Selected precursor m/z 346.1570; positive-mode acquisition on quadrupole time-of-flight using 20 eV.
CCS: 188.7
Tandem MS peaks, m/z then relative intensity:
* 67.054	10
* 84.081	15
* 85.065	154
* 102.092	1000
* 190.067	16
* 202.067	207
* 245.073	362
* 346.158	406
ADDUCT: [M+H]+
PRECURSOR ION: C18H21FN3O3+
FORMULA: C18H20FN3O3
RDBE: 10
GROUPS: urea, benzene ring, pyridine, aryl fluoride
SMILES: O=C(NCc1ccc(Oc2ccc(F)cc2)nc1)NCC1CCCO1
